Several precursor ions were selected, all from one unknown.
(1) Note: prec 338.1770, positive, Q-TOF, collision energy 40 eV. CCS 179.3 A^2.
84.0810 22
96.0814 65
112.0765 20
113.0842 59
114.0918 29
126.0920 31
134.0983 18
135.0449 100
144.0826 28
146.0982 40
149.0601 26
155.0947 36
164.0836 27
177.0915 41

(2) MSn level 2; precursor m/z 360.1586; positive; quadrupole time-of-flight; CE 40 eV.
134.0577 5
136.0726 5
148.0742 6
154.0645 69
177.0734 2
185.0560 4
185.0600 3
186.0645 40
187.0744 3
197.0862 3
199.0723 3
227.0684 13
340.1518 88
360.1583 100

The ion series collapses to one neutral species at 337.1697 from 338.1770 as [M+H]+; 337.1694 from 360.1586 as [M+Na]+.
{"formula": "C18H24FNO4", "fragments": "from the [M+H]+ precursor, 177.0915 C11H13O2+, 155.0947 C8H13NO2+, 146.0982 C7H13FNO+, 113.0842 C6H11NO+, 96.0814 C6H10N+", "smiles": "CC1(C)Cc2cccc(OCC(=O)N3CCCC(F)(CO)C3)c2O1"}
